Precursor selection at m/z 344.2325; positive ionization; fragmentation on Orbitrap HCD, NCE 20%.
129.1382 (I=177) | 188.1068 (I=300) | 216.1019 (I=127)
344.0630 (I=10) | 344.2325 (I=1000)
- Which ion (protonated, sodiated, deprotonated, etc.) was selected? [M+H]+
- Give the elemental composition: C20H29N3O2
- What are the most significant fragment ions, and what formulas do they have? 216.1019 C13H14NO2+, 188.1068 C12H14NO+, 129.1382 C7H17N2+
- Chemical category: Amino acids, peptides, and analogues
- Structural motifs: amide, lactam, tertiary amine, benzene ring, piperazine
- What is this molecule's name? 3,3,5-TRIMETHYL-1-[2-OXO-2-(4-PROPYLPIPERAZIN-1-YL)ETHYL]-2,3-DIHYDRO-1H-INDOL-2-ONE
- Translate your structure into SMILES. CCCN1CCN(C(=O)CN2C(=O)C(C)(C)c3cc(C)ccc32)CC1
